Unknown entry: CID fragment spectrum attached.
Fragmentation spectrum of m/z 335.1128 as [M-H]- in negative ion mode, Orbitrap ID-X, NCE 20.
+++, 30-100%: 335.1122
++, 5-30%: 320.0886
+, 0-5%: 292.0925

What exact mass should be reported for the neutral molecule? 336.1209. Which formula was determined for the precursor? C17H19O7-. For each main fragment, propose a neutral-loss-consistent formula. 320.0886 C16H16O7-; 292.0925 C15H16O6-. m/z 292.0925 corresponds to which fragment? C15H16O6-. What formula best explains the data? C17H20O7. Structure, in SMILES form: COCCOCCc1c(C)c2cc(OC)c(O)c(C=O)c2oc1=O.
